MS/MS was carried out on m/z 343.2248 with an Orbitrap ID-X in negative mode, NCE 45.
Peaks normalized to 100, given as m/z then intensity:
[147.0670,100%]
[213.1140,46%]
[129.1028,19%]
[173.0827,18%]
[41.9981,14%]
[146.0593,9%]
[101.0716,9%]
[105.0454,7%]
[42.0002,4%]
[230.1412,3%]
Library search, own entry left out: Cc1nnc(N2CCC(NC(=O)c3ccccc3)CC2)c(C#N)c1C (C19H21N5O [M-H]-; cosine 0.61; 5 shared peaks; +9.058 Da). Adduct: [M-H]-. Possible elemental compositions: C18H28N6O (-1.1 ppm), C20H31F3O (-1.8 ppm), C10H30ClFN10 (-1.9 ppm), C17H32N2O5 (+2.8 ppm); 9 CHNOPSFCl formulas within 5 ppm. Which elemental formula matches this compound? C18H28N6O. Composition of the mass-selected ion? C18H27N6O-. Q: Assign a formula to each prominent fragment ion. 213.1140 C12H13N4-, 173.0827 C9H9N4-, 147.0670 C7H7N4-, 129.1028 C6H13N2O-, 41.9981 CNO-. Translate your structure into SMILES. N(c1ncnc2cc(C)[nH]c12)C1CC(CNC(=O)CN(CC)CC)C1.
